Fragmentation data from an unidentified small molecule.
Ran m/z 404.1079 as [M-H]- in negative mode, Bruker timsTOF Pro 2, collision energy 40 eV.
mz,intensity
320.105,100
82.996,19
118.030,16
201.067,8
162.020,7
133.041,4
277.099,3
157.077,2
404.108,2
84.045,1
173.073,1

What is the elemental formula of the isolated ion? C22H18N3O3S-
Fragment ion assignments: 320.105 C18H14N3O3-; 201.067 C11H9N2O2-; 133.041 C7H5N2O-; 118.030 C7H4NO-; 82.996 C4H3S-
What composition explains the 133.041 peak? C7H5N2O-
Q: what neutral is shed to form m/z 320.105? C4H4S
What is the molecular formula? C22H19N3O3S
Identify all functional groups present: amide; lactam; benzene ring; thiophene
Assigned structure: O=C(Nc1ccccc1N1CCCC1=O)c1ccc(NC(=O)c2cccs2)cc1
Proper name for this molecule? N-(4-{[2-(2-oxopyrrolidin-1-yl)phenyl]carbamoyl}phenyl)thiophene-2-carboxamide
